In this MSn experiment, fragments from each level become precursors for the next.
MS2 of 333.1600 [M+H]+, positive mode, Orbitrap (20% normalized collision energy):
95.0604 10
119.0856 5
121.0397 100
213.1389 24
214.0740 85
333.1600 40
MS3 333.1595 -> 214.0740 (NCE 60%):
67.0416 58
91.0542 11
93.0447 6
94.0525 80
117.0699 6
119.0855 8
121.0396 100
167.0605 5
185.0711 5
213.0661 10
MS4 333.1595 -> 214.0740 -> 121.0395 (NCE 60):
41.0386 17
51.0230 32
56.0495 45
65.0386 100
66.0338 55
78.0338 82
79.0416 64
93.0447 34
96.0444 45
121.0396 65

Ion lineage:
C21H21N2O2+ -(C9H11)-> C12H10N2O2+ -(C6H5O)-> C6H5N2O+
What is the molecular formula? C21H20N2O2. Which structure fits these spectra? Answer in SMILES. CCc1ccccc1COc1ccccc1C(=O)Nc1cccnc1. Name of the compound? Ly93.
